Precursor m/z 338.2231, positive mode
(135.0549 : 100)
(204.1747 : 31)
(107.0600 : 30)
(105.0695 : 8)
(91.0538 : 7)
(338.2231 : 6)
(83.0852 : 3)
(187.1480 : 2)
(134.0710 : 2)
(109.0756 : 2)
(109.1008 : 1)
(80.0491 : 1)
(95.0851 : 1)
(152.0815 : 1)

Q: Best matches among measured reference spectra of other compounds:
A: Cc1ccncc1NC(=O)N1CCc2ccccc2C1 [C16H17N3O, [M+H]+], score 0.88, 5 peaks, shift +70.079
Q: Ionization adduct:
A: [M+H]+
Q: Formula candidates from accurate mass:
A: C13H29ClFN7 (+0.4 ppm), C21H27N3O (+1.2 ppm), C11H28FN9S (-4.2 ppm); 8 CHNOPSFCl formulas within 5 ppm
Q: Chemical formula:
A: C21H27N3O
Q: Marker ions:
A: 91.0538 = benzyl/tropylium
Q: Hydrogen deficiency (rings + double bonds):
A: 10
Q: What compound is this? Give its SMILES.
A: O=C(NCC1(Cc2ccccc2)CCCCC1)C1CC1c1c[nH]cn1
Q: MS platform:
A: Orbitrap ID-X
Q: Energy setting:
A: NCE 30
